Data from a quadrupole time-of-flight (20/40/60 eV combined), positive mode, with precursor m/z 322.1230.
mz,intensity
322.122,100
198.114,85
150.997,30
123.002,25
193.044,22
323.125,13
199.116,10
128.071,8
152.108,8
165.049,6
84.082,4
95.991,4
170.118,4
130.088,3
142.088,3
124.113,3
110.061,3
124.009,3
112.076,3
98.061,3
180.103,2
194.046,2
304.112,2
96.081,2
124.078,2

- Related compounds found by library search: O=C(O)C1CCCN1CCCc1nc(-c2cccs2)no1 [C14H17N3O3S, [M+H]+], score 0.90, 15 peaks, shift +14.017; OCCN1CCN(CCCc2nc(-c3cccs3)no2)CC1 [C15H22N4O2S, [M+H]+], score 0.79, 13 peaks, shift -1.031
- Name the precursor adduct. [M+H]+
- exact_mass_neutral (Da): 321.1147
- Formula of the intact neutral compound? C15H19N3O3S
- Note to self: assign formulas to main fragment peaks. 193.044 C9H9N2OS+, 152.108 C9H14NO+, 150.997 C6H3N2OS+, 128.071 C6H10NO2+, 123.002 C5H3N2S+
- Diagnostic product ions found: 84.082 = tetrahydropyridinium (piperidine type)
- Candidate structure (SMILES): O=C(O)C1CCCN(CCCc2nc(-c3cccs3)no2)C1
- What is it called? 1-{3-[3-(thiophen-2-yl)-1,2,4-oxadiazol-5-yl]propyl}piperidine-3-carboxylic acid
